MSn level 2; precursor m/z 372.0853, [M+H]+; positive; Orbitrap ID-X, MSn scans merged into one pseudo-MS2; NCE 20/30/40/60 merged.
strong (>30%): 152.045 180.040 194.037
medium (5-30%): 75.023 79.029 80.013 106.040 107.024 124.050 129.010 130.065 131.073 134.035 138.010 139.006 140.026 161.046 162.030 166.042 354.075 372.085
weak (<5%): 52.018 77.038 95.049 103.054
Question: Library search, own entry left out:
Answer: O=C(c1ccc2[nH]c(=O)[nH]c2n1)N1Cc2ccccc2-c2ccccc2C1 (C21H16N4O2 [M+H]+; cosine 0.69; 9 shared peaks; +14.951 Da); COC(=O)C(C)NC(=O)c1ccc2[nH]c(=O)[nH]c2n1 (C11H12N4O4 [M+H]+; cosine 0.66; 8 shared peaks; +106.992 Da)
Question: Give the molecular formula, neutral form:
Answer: C17H14ClN5O3
Question: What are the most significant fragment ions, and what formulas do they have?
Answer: 194.037 C10H9ClNO+, 162.030 C7H4N3O2+, 138.010 C7H5ClN+, 130.065 C9H8N+, 79.029 C4H3N2+
Question: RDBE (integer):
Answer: 13
Question: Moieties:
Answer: amide, lactam, benzene ring, pyridine, imidazole, aryl chloride
Question: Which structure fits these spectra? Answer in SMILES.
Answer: O=C(NC1CCN(c2cccc(Cl)c2)C1=O)c1ccc2[nH]c(=O)[nH]c2n1
